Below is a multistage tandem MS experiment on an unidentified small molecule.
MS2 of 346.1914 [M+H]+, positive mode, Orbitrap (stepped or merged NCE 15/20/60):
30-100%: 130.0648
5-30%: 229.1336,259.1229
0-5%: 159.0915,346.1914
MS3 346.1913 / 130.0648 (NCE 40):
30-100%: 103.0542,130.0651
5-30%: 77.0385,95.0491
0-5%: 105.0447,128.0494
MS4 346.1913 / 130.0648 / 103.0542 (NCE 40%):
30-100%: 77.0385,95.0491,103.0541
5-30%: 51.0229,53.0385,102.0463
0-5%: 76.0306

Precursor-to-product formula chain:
C22H24N3O+, minus C13H16N2O gives C9H8N+, minus CHN gives C8H7+
FORMULA	C22H23N3O
SMILES	C(c1cccc2[nH]ccc12)N(Cc1cccc2[nH]ccc12)C(=O)CCC
